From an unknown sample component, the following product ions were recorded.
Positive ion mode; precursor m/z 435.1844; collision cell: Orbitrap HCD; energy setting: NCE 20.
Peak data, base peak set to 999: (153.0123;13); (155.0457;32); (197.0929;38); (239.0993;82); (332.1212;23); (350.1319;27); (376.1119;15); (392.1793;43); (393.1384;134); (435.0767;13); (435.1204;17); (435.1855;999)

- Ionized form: [M+H]+
- Candidate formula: C24H23FN4O3
- Tentative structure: CC1=C(C(=O)OC(C)C)C(c2cn(-c3ccccc3)nc2-c2ccc(F)cc2)NC(=O)N1
